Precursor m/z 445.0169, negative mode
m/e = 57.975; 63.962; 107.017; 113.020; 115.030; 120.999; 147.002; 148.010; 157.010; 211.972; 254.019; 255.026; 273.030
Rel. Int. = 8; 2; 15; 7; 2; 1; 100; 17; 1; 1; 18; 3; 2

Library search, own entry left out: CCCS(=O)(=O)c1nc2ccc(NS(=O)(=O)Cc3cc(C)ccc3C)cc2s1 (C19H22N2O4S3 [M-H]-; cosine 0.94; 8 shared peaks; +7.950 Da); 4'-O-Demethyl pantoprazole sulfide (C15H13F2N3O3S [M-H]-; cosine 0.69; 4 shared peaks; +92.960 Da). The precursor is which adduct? [M-H]-. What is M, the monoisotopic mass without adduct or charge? 446.0240. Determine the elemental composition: C17H16F2N2O4S3. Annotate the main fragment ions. 254.019 C10H10N2O2S2-, 147.002 C7H3N2S-, 113.020 C6H3F2-, 107.017 C3H7O2S-. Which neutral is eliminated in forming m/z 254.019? C7H5F2O2S. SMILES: CCCS(=O)(=O)c1nc2ccc(NS(=O)(=O)Cc3cc(F)cc(F)c3)cc2s1. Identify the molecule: 1-(3,5-DIFLUOROPHENYL)-N-[2-(PROPANE-1-SULFONYL)-1,3-BENZOTHIAZOL-6-YL]METHANESULFONAMIDE. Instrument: Orbitrap ID-X. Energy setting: NCE 60.
